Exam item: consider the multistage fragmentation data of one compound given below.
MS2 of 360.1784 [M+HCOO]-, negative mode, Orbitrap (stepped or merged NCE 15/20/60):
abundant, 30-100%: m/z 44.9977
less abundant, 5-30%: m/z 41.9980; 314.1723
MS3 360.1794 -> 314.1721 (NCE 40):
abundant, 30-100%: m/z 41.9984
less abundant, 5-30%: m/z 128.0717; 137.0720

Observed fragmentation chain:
C16H22N7O3- -(CH2O2)-> C15H20N7O-
- What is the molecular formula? C15H21N7O
- Top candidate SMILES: n12c(CN(C)c3ccnc(C(C)(C)C)n3)nnc1C(=O)NCC2
